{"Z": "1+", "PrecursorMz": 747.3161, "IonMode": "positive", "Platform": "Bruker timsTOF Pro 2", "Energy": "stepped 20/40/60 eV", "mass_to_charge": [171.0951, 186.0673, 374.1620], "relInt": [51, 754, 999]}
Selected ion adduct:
[2M+H]+
State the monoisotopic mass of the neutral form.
373.1539
Molecular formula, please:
C21H19N5O2
Which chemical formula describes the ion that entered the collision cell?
C42H39N10O4+
Functional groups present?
amide, lactam, benzene ring, pyrrolidine
Structural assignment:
Cc1nnc(-c2ccc(C(=O)N3CCC4(C3)C(=O)Nc3ccccc34)cc2)[nH]1
